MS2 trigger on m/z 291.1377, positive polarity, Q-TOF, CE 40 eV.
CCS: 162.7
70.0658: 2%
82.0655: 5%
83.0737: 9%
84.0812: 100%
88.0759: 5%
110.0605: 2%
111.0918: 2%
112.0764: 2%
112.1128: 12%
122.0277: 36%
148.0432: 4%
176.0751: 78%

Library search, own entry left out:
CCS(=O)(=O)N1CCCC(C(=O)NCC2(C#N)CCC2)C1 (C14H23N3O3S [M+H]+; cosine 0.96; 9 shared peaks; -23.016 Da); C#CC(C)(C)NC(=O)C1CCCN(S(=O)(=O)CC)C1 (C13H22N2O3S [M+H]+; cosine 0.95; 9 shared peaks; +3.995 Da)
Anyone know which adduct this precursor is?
[M+H]+
Give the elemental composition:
C12H22N2O4S
Candidate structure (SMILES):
C1C(C(=O)NC2CC(O)C2)CCCN1S(=O)(=O)CC
